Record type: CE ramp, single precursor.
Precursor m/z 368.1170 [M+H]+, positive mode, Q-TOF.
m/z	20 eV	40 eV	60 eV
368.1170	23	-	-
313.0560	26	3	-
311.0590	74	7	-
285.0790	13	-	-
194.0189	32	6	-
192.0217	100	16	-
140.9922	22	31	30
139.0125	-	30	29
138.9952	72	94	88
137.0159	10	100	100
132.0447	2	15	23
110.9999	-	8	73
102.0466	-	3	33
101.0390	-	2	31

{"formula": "C20H18ClN3O2", "smiles": "C=CCNC(=O)c1ccccc1NCc1ncc(-c2ccccc2Cl)o1", "name": "2-({[5-(2-chlorophenyl)-1,3-oxazol-2-yl]methyl}amino)-N-(prop-2-en-1-yl)benzamide"}
